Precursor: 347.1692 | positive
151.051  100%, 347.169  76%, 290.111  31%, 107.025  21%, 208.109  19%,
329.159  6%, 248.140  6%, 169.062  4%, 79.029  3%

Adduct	[M+H]+
Candidate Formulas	C15H21F3N4O2 (+0.8 ppm), C13H20F6N4 (+7.8 ppm), C10H28ClN6O3P (-8.6 ppm); 57 CHNOPSFCl formulas within 10 ppm
Formula	C15H21F3N4O2
Fragments	290.111 C12H15F3N3O2+, 151.051 C7H7N2O2+, 107.025 C5H3N2O+
Rdbe	6
Smiles	CC1CN(C(=O)c2cn3c(n2)COCC3)CC(C)N1CC(F)(F)F
Name	(2R,6S)-4-{5H,6H,8H-imidazo[2,1-c][1,4]oxazine-2-carbonyl}-2,6-dimethyl-1-(2,2,2-trifluoroethyl)piperazine
Instrument	Bruker timsTOF Pro 2
Collision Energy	stepped 20/40/60 eV
Ccs	178.9
